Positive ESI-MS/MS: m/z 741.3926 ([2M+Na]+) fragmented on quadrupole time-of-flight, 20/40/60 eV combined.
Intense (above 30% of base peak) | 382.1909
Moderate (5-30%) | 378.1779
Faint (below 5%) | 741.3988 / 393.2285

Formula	C20H26FN3O2
